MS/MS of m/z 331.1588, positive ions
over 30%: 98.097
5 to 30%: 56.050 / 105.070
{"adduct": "[M+H]+", "neutral_mass": "330.1514", "formula": "C17H22N4OS", "fragments": "105.070 C8H9+; 98.097 C6H12N+; 56.050 C3H6N+", "smiles": "Cc1ccccc1Cc1n[nH]c(SCCN2CCCC2)nc1=O", "instrument": "Orbitrap ID-X", "collision_energy": "NCE 60%"}
